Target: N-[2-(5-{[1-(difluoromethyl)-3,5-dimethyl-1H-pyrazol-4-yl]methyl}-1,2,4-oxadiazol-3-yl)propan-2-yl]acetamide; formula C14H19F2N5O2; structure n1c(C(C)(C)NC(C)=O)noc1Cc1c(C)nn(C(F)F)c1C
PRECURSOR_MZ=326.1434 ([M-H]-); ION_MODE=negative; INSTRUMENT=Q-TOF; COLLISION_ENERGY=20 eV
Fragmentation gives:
# M/Z  Height (%)  ion
105.046  4  C6H5N2-
122.073  22  C6H8N3-
132.056  5  C7H6N3-
152.063  63
160.051  4  C8H6N3O-
172.069  100
184.045  23
184.068  4
185.053  10
226.067  69
267.105  17  C12H13F2N4O-
326.145  35  C14H18F2N5O2-
CCS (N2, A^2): 177.1
